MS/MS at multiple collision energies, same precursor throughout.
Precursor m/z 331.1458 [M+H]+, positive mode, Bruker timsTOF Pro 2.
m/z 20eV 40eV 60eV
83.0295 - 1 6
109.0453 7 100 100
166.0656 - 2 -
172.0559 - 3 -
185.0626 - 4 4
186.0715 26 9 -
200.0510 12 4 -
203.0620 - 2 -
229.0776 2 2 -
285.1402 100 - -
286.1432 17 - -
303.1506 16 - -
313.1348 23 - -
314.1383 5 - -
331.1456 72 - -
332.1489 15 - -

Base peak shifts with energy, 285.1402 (C17H18FN2O+) first, then 109.0453 (C7H6F+) at the top of the ramp.
Peak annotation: 313.1348 C18H18FN2O2+; 303.1506 C17H20FN2O2+; 285.1402 C17H18FN2O+; 109.0453 C7H6F+. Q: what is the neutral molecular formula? C18H19FN2O3. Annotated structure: CC(C)CN(Cc1ccccc1F)C(=O)c1cc(C(=O)O)ccn1.
